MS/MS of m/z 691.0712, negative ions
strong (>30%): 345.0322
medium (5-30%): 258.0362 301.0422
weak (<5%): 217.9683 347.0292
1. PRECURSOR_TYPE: [2M-H]-
2. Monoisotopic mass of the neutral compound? 346.0390
3. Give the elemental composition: C13H15ClN2O5S
4. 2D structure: NC(=O)c1cc(Cl)cc(S(=O)(=O)N2CCC(C(=O)O)CC2)c1
5. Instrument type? Bruker timsTOF Pro 2
6. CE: 20/40/60 eV combined
7. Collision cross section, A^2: 233.8
